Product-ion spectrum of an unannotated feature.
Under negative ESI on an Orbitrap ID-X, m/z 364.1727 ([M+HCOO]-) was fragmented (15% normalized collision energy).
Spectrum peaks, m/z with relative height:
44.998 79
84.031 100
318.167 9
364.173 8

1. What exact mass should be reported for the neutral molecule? 319.1757
2. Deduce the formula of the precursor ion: C15H22N7O4-
3. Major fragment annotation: 318.167 C14H20N7O2-, 84.031 CH2N5-
4. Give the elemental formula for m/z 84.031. CH2N5-
5. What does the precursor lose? CH2O2 (formic acid from the adduct) to 318.167
6. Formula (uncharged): C14H21N7O2
7. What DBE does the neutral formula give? 8
8. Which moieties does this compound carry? amide; benzene ring
9. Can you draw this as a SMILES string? c1(CNn2nnnc2N)ccc(OCC(=O)NC(C)(C)C)cc1
